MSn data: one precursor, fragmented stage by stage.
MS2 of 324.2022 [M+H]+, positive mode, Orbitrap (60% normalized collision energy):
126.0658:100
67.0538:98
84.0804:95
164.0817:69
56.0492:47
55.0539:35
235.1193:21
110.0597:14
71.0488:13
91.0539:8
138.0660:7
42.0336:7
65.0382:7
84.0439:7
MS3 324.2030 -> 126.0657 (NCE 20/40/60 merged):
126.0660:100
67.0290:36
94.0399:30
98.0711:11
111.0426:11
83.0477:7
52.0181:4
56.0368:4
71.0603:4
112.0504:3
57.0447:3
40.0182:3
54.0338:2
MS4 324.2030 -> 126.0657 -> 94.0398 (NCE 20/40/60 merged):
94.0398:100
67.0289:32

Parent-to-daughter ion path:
C15H26N5O3+ -(C10H18N2O2)-> C5H8N3O+ -(CH4O)-> C4H4N3+
{"formula": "C15H25N5O3", "name": "N-(3-METHOXYPROPYL)-4-[(3-METHOXYPYRAZIN-2-YL)AMINO]PIPERIDINE-1-CARBOXAMIDE", "smiles": "COCCCNC(=O)N1CCC(Nc2nccnc2OC)CC1"}
